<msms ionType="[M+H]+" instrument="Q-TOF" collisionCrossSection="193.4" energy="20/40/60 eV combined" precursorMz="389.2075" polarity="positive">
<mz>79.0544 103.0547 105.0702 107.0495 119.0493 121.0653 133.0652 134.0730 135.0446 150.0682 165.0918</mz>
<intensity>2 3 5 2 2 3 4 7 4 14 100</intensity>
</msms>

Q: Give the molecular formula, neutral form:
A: C21H28N2O5
Q: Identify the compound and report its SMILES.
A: COc1ccc(C(C)NC(=O)NC(C)c2ccc(OC)c(OC)c2)cc1OC
Q: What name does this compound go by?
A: 1,3-bis[1-(3,4-dimethoxyphenyl)ethyl]urea
